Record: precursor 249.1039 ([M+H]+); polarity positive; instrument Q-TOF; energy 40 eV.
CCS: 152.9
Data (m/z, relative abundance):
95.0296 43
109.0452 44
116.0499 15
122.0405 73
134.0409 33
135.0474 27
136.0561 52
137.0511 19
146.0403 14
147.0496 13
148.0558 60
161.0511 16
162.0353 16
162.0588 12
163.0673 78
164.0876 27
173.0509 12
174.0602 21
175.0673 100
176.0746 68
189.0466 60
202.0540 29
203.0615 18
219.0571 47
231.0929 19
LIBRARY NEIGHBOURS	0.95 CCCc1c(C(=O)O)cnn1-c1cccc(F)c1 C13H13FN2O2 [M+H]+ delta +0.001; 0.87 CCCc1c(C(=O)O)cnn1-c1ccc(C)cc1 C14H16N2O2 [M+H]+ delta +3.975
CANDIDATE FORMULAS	C15H17ClO (-0.7 ppm), C13H13FN2O2 (+2.1 ppm), C10H14F2N2O3 (-2.5 ppm); 17 CHNOPSFCl formulas within 10 ppm
FORMULA	C13H13FN2O2
PRECURSOR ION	C13H14FN2O2+
FRAGMENTS	176.0746 C10H9FN2+; 175.0673 C10H8FN2+; 163.0673 C9H8FN2+
SMILES	CCCc1c(C(=O)O)cnn1-c1ccc(F)cc1
